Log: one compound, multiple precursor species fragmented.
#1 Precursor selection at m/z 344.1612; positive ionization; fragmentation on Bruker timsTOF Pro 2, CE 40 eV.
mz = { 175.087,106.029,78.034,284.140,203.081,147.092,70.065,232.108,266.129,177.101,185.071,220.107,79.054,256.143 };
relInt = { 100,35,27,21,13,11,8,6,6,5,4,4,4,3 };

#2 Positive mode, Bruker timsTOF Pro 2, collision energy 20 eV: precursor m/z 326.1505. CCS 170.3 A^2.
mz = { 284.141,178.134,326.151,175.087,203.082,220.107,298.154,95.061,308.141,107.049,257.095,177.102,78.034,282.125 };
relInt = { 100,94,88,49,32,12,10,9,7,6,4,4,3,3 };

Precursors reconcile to 343.1539 from 344.1612 as [M+H]+; 343.1538 from 326.1505 as [M+H-H2O]+.
From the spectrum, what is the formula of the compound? C18H21N3O4. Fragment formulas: from the [M+H-H2O]+ precursor, 298.154 C17H20N3O2+; 284.141 C16H18N3O2+; 220.107 C11H14N3O2+; 203.082 C11H11N2O2+; 175.087 C10H11N2O+. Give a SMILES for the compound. O=C(O)C1C2CCN(C(=O)c3cccc(C(=O)N4CCCC4)n3)CC21. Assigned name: rac-(1R,6S,7S)-3-[6-(pyrrolidine-1-carbonyl)pyridine-2-carbonyl]-3-azabicyclo[4.1.0]heptane-7-carboxylic acid.
